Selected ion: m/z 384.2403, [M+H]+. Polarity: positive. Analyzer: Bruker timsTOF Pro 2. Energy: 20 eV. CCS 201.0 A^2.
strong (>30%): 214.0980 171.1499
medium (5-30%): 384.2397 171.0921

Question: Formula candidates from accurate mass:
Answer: C18H38FNO2S2 (+0.6 ppm), C21H29N5O2 (+2.3 ppm), C18H33ClF3N3 (+3.9 ppm), C13H33N7O4S (+4.0 ppm), C16H27F2N9 (-7.1 ppm); 35 CHNOPSFCl formulas within 10 ppm
Question: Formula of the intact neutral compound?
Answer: C21H29N5O2
Question: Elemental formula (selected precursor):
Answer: C21H30N5O2+
Question: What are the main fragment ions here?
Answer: 214.0980 C12H12N3O+; 171.1499 C9H19N2O+; 171.0921 C11H11N2+
Question: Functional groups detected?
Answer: tertiary amine; urea; benzene ring; piperazine; pyrazole
Question: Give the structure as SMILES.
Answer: Cc1ccn(-c2ccccc2CNC(=O)N2CCN(C3CCOCC3)CC2)n1
